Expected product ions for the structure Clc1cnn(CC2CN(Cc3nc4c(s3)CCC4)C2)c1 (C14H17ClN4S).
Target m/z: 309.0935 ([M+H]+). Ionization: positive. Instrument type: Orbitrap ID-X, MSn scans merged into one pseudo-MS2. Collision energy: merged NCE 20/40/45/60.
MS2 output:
• 138.037 = 100 = C7H8NS+
• 309.094 = 88 = C14H18ClN4S+
• 184.064 = 26 = C8H11ClN3+
• 97.010 = 13
• 115.006 = 4 = C4H4ClN2+
• 82.065 = 4 = C5H8N+
• 155.037 = 3 = C7H8ClN2+
• 111.026 = 3
• 55.054 = 3 = C4H7+
• 53.039 = 3 = C4H5+
• 94.065 = 3
• 157.053 = 2 = C7H10ClN2+
• 68.979 = 2
